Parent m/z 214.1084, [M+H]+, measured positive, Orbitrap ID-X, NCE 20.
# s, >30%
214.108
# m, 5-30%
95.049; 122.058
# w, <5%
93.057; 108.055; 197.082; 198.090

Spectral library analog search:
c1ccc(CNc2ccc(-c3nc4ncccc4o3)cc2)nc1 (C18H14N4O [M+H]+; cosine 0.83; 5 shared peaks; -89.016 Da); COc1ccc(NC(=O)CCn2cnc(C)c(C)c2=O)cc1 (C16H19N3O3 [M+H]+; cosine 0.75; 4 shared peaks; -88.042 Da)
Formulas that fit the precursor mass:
C7H16FNO5 (-0.6 ppm), C11H11N5 (-1.5 ppm), C10H15NO4 (+4.8 ppm)
Predicted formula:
C11H11N5
Ring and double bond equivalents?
9
What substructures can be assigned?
benzene ring, pyridine
Suggested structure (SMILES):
Nc1ccc(N=Nc2ccccc2)c(N)n1
Name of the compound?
phenazopyridine
